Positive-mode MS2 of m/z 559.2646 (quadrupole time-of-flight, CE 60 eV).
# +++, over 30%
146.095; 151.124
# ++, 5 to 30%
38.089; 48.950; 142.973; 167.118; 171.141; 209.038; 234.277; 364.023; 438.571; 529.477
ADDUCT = [2M+H]+
FORMULA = C15H21NO2S
SMILES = Cc1ccc(O)c(C(=O)N2CCSC(C)(C)CC2)c1
NAME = 2-(7,7-dimethyl-1,4-thiazepane-4-carbonyl)-4-methylphenol
